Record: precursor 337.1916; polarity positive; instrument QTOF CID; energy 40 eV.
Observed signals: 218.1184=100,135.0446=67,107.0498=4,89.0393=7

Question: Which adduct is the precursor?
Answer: [M+H]+
Question: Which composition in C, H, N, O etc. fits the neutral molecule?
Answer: C21H24N2O2
Question: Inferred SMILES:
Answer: O=C(c1cccc(CO)c1)N1CCCC1CN1CCc2ccccc21
